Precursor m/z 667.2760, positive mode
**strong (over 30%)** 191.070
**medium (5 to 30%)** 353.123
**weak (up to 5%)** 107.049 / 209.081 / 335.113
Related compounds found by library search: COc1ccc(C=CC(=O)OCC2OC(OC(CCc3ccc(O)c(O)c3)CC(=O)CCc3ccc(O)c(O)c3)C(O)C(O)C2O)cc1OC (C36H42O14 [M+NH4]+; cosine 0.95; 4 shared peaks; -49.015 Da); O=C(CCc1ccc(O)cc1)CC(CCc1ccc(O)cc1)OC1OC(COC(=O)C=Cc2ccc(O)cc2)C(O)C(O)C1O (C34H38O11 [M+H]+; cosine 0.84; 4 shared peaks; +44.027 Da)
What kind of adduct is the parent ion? [M+H]+
Identify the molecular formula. C36H42O12
Determine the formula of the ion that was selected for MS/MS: C36H43O12+
Class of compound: Diarylheptanoids / Linear diarylheptanoids
Moieties: ester, ketone, phenol, alcohol, methoxy, glycoside, benzene ring
Putative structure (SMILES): COc1ccc(C=CC(=O)OCC2OC(OC(CCc3ccc(O)cc3)CC(=O)CCc3ccc(O)cc3)C(O)C(O)C2O)cc1OC
MS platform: Orbitrap ID-X
Collision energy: NCE 20
